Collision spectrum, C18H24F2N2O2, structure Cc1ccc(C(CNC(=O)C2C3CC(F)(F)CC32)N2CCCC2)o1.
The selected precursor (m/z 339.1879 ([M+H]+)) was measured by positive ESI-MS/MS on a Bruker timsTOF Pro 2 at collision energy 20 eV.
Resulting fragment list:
MAJOR, 30-100%: m/z 268.1151 [C14H16F2NO2+]
MODERATE, 5-30%: m/z 124.0761 [C7H10NO+]	145.0465 [C7H7F2O+]	339.1882 [C18H25F2N2O2+]
MINOR, 0-5%: m/z 72.0808 [C4H10N+]
Ion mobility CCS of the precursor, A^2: 183.2
